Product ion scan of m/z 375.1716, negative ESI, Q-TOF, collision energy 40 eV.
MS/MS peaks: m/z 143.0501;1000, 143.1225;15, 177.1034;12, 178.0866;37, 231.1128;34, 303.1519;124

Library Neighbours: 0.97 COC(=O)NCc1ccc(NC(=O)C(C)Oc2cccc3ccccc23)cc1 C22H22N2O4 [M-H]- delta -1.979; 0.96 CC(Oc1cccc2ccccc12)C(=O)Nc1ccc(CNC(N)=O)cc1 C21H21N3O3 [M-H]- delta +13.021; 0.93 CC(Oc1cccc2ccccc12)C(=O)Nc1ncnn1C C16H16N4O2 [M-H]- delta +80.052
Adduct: [M-H]-
Formula: C23H24N2O3
Fragments: 303.1519 C20H19N2O-; 231.1128 C13H15N2O2-; 178.0866 C10H12NO2-; 143.0501 C10H7O-
Smiles: CN(C)C(=O)Cc1ccc(NC(=O)C(C)Oc2cccc3ccccc23)cc1
